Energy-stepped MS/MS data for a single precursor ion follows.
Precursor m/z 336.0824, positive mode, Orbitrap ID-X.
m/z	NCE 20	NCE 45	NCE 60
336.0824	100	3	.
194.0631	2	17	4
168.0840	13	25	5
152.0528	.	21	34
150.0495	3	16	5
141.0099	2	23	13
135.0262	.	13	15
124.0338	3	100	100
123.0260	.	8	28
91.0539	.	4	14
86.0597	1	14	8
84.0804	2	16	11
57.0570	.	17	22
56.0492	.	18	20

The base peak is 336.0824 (C17H19ClNO2S+) when the collision energy is low and 124.0338 (C7H8S+) when it is high.
1. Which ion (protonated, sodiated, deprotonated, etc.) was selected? [M+H]+
2. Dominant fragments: 194.0631 C10H12NOS+, 168.0840 C9H14NS+, 152.0528 C8H10NS+, 150.0495 C9H10S+, 141.0099 C7H6ClO+, 135.0262 C8H7S+, 124.0338 C7H8S+, 123.0260 C7H7S+
3. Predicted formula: C17H18ClNO2S
4. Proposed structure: c1(C2CCN(C(=O)COc3ccc(Cl)cc3)CC2)ccsc1
